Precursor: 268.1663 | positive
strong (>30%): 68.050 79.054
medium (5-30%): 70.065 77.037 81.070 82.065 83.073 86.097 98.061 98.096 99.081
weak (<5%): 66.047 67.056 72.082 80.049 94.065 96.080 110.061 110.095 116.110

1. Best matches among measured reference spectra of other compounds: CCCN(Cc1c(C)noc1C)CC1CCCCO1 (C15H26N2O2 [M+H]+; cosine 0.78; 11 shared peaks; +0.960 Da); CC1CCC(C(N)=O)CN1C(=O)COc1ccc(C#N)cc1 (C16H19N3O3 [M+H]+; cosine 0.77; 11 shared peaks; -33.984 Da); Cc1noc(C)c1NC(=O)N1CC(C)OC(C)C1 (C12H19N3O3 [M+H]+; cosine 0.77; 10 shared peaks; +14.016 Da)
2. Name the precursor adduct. [M+H]+
3. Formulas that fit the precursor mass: C10H22FN3O4 (-1.5 ppm), C13H21N3O3 (+2.7 ppm), C11H26NO4P (-3.4 ppm), C12H26ClNO3 (-4.1 ppm), C8H22ClN7O (+5.9 ppm); 11 CHNOPSFCl formulas within 10 ppm
4. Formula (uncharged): C13H21N3O3
5. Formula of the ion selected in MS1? C13H22N3O3+
6. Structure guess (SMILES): Cc1noc(C)c1CNC(=O)NC1CCOC1(C)C
7. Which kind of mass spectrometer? Bruker timsTOF Pro 2
8. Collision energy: 60 eV
9. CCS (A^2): 159.3
